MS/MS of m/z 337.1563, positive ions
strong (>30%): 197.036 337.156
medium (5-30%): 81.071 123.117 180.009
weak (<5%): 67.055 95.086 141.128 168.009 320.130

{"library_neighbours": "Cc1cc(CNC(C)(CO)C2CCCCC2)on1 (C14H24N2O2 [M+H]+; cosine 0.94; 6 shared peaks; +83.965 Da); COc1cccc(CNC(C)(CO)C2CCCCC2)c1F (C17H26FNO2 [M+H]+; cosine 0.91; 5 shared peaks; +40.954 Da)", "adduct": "[M+H]+", "candidate_formulas": "C15H23F3N2OS (+2.1 ppm), C12H22ClFN6O2 (+4.0 ppm), C17H24N2O3S (-5.2 ppm), C25H20O (-7.1 ppm); 49 CHNOPSFCl formulas within 10 ppm", "formula": "C15H23F3N2OS", "precursor_ion": "C15H24F3N2OS+", "fragments": "197.036 C6H8F3N2S+; 180.009 C6H5F3NS+; 81.071 C6H9+", "rdbe": "4", "groups": "alcohol, secondary amine, thiazole, trifluoromethyl", "smiles": "Cc1nc(C(F)(F)F)c(CNC(CCO)C2CCCCC2)s1", "name": "3-cyclohexyl-3-({[2-methyl-4-(trifluoromethyl)-1,3-thiazol-5-yl]methyl}amino)propan-1-ol", "instrument": "Bruker timsTOF Pro 2", "collision_energy": "20 eV", "ccs": "175.2"}
